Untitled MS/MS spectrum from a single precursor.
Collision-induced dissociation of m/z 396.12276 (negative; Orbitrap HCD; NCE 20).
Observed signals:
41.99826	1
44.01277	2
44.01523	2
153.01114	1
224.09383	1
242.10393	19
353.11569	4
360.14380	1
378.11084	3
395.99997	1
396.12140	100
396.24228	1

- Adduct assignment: [M-H]-
- Give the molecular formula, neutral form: C20H20ClN5O2
- Structure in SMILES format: NC(=O)c1cnc(NCCc2ccc(O)c(Cl)c2)nc1NCc1ccccc1
